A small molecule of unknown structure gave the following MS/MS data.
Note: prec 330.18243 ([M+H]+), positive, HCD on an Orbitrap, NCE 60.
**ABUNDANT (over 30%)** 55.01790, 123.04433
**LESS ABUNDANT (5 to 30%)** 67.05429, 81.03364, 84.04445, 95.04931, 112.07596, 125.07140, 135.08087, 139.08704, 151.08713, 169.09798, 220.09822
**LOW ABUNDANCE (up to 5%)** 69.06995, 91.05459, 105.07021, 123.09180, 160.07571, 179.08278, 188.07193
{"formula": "C18H23N3O3", "smiles": "COc1cccc(CCNC(=O)Cn2cnc(C(C)C)cc2=O)c1"}
